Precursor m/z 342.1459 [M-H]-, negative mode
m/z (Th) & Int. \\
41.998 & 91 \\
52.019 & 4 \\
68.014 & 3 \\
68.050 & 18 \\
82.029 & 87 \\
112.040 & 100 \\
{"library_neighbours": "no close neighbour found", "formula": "C18H21N3O4", "fragments": "41.998 CNO-", "groups": "amide; alcohol; benzene ring; pyrimidine", "smiles": "O=C(NCc1cn(CCO)c(=O)[nH]c1=O)c1ccc2c(c1)CCCC2", "instrument": "Orbitrap ID-X", "collision_energy": "NCE 60%"}
